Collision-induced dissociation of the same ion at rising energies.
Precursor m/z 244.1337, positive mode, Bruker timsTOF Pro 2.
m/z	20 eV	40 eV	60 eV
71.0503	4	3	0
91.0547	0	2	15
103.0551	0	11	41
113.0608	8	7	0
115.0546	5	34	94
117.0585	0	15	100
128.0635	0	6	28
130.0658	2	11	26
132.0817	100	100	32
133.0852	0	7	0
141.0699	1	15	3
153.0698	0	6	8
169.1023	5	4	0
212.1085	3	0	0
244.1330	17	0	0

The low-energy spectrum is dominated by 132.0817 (C9H10N+), the high-energy spectrum by 117.0585 (C8H7N+).
ADDUCT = [M+H-NH3]+
FORMULA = C15H20N2O2
SMILES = COC1CC(C(=O)NC2Cc3ccccc3C2N)C1
NAME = N-[(1R,2R)-1-amino-2,3-dihydro-1H-inden-2-yl]-3-methoxycyclobutane-1-carboxamide
